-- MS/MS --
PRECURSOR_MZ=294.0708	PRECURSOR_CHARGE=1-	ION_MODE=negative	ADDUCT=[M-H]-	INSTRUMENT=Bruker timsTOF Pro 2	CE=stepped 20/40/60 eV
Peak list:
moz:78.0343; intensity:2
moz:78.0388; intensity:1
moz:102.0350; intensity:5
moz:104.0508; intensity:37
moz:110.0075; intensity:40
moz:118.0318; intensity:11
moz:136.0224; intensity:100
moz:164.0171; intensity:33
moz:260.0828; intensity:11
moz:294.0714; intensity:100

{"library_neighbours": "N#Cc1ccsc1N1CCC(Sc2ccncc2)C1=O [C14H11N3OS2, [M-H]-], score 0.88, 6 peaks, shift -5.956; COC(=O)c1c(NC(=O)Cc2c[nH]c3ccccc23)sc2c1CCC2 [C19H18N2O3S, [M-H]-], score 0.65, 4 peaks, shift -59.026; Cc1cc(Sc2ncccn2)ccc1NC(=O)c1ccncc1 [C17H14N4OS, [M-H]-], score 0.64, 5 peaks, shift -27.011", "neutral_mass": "295.0779", "candidate_formulas": "C16H13N3OS (+0.5 ppm), C11H16F2NO4P (-1.4 ppm), C11H13F4N3S (+4.9 ppm), C14H18NO2PS (-5.1 ppm); 41 CHNOPSFCl formulas within 10 ppm", "formula": "C16H13N3OS", "precursor_ion": "C16H12N3OS-", "fragments": "164.0171 C8H6NOS-; 136.0224 C7H6NS-; 118.0318 C4H8NOS-; 110.0075 C5H4NS-; 104.0508 C7H6N-; 102.0350 C7H4N-", "smiles": "N#Cc1ccc(N2CCC(Sc3ccncc3)C2=O)cc1"}
